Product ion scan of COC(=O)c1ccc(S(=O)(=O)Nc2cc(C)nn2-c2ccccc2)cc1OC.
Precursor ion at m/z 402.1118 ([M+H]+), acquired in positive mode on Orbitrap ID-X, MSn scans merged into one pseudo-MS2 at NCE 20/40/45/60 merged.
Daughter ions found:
402.1121 : 220 | 173.0949 : 237 | 172.0870 : 1000 | 155.0603 : 199 | 145.0760 : 601 | 131.0604 : 277 | 92.0495 : 237 | 65.0385 : 177
